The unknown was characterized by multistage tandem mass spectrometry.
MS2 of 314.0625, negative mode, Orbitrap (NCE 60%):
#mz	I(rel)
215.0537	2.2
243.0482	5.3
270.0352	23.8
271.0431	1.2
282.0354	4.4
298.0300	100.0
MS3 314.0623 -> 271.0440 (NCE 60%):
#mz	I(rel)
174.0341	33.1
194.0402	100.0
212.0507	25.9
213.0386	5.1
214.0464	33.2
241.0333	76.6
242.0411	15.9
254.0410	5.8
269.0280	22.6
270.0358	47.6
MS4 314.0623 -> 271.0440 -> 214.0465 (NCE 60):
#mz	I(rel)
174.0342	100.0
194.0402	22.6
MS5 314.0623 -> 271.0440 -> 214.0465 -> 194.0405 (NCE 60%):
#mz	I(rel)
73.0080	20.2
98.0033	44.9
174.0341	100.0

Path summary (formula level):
C17H10F2NO3- -(C2H3O)-> C15H7F2NO2-
Adduct: [M-H]-
Formula: C17H11F2NO3
Smiles: COc1ccc(C(=O)c2c[nH]c3cc(F)c(F)cc3c2=O)cc1
